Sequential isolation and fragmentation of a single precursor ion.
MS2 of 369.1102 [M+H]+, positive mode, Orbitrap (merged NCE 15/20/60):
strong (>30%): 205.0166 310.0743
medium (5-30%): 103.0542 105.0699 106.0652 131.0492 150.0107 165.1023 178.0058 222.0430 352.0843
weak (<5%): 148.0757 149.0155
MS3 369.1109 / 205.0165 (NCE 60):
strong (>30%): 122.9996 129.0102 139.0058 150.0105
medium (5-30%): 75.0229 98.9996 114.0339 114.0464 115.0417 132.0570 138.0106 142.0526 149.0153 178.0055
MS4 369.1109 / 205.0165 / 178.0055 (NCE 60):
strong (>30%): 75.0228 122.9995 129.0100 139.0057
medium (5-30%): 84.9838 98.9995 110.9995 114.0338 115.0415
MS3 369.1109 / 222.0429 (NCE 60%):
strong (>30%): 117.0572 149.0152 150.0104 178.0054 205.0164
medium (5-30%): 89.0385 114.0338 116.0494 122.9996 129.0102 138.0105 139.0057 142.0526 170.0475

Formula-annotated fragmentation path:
C19H18ClN4O2+, minus C9H12N2O gives C10H6ClN2O+, minus CHN gives C9H5ClNO+
C19H18ClN4O2+, minus C9H9NO gives C10H9ClN3O+
Formula	C19H17ClN4O2
Smiles	c1ccc(C(CC(N)=O)NC(=O)c2cn[nH]c2-c2ccccc2Cl)cc1
